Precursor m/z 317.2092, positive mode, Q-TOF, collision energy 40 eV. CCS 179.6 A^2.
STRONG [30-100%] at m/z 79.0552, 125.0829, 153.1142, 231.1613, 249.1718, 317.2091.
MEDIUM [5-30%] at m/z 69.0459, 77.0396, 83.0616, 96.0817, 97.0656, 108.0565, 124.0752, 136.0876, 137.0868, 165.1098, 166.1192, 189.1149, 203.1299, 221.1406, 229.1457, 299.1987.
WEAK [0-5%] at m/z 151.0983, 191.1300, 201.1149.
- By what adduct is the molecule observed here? [M+H]+
- Which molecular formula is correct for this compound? C16H24N6O
- Propose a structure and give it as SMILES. CCNc1nc(C)cc(NC2CC(Cn3cccn3)CC2O)n1
